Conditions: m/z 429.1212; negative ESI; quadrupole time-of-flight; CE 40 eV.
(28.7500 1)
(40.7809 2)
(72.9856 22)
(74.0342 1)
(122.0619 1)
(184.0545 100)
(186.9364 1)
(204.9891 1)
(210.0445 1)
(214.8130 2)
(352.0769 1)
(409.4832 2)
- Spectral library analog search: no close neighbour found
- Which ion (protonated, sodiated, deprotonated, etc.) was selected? [M-H]-
- Possible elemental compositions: C18H21F3N4O3S (-0.4 ppm), C19H23FO10 (+2.2 ppm), C14H27Cl2F3N2O5 (+8.3 ppm); 250 CHNOPSFCl formulas within 10 ppm
- Formula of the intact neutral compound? C18H21F3N4O3S
- Major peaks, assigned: 184.0545 C7H10N3OS-
- Substructures: methoxy; urea; benzene ring; trifluoromethyl
- Annotated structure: COCC(NC(=O)Nc1nnc(C2CCOCC2)s1)c1cccc(C(F)(F)F)c1
